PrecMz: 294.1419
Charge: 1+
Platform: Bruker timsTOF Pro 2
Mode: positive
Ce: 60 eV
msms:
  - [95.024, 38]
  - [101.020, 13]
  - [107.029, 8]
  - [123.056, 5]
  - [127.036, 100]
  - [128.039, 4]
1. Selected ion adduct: [M+H]+
2. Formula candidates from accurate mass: C17H21ClFN (-0.1 ppm), C15H17F2N3O (+2.2 ppm), C14H22ClF2NO (-4.0 ppm), C8H20N7O3P (-6.5 ppm), C11H24N3O2PS (+6.6 ppm); 20 CHNOPSFCl formulas within 10 ppm
3. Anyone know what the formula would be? C15H17F2N3O
4. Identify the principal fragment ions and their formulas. 127.036 C7H5F2+, 123.056 C6H7N2O+, 107.029 C7H4F+, 95.024 C4H3N2O+
5. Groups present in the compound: amide, benzene ring, pyrazole, aryl fluoride
6. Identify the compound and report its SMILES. CCn1cc(C(=O)NCC(C)c2ccc(F)c(F)c2)cn1
